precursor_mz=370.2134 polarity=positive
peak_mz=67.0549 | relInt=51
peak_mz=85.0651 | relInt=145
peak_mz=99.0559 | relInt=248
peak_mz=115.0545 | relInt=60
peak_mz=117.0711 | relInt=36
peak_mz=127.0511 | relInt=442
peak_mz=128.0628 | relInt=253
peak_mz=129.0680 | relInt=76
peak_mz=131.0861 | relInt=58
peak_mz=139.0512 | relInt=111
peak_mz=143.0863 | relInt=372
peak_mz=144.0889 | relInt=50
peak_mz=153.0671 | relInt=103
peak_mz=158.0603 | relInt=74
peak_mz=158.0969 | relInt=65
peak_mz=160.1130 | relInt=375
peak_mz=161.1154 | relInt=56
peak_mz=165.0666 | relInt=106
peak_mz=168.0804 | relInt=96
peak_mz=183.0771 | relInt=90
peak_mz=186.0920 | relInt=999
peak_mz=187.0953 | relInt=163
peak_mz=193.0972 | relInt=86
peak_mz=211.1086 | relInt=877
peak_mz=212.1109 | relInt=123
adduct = [M+H]+
formula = C21H27N3O3
fragments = 211.1086 C10H15N2O3+, 186.0920 C12H12NO+, 160.1130 C11H14N+, 143.0863 C11H11+, 128.0628 C10H8+, 127.0511 C5H7N2O2+, 99.0559 C4H7N2O+, 85.0651 C5H9O+
smiles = O=C(NC1CCN(C2CCOCC2)C1=O)N1CCC=C(c2ccccc2)C1
instrument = Bruker timsTOF Pro 2
collision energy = 40 eV
ccs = 199.9
